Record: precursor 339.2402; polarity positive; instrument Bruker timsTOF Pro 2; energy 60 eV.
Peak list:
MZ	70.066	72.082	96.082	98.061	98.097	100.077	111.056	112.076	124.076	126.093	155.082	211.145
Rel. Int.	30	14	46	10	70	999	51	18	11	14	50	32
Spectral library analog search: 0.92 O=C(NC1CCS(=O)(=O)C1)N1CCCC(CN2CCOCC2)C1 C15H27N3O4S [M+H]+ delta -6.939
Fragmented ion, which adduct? [M+H]+
Elemental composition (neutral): C17H30N4O3
Note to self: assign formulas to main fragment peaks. 111.056 C5H7N2O+, 100.077 C5H10NO+, 98.097 C6H12N+
What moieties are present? lactam; tertiary amine; urea; piperidine; morpholine
Proposed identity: (3R)-N-(1-methyl-6-oxopiperidin-3-yl)-3-[(morpholin-4-yl)methyl]piperidine-1-carboxamide
Please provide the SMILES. C1CN(CC2CCCN(C(=O)NC3CCC(=O)N(C)C3)C2)CCO1
